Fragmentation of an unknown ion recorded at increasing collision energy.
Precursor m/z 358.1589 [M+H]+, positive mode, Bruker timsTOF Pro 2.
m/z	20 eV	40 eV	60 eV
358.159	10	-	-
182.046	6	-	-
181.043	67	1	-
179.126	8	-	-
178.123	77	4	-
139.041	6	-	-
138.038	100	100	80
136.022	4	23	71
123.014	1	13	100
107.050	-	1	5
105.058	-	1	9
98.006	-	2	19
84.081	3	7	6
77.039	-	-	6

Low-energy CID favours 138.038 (C7H8NS+), whereas high-energy CID favours 123.014 (C6H5NS+).
Annotated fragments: 181.043 C8H9N2OS+; 178.123 C11H16NO+; 138.038 C7H8NS+; 136.022 C7H6NS+; 123.014 C6H5NS+; 98.006 C4H4NS+
Which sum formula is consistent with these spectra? C19H23N3O2S
Resolved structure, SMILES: O=C(NC(c1nccs1)C1CC1)N1CCC(Oc2ccccc2)CC1
